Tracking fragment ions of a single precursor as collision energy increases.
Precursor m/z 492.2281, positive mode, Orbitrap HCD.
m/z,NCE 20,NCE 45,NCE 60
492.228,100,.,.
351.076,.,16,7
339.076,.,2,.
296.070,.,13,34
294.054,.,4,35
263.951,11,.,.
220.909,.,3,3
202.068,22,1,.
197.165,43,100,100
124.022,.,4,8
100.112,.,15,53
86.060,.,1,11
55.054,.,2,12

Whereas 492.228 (C23H34N5O5S+) is the most intense fragment under gentle conditions, 197.165 (C11H21N2O+) prevails under harsh ones.
{"adduct": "[M+H]+", "fragments": "351.076 C14H15N4O5S+; 296.070 C12H14N3O4S+; 294.054 C12H12N3O4S+; 197.165 C11H21N2O+; 100.112 C6H14N+; 86.060 C4H8NO+; 55.054 C4H7+", "formula": "C23H33N5O5S", "name": "N-[3-(AZEPAN-1-YL)BUTYL]-5-[4-(MORPHOLINE-4-SULFONYL)PHENYL]-1,3,4-OXADIAZOLE-2-CARBOXAMIDE", "smiles": "C1CCCN(C(C)CCNC(=O)c2nnc(-c3ccc(S(=O)(=O)N4CCOCC4)cc3)o2)CC1"}
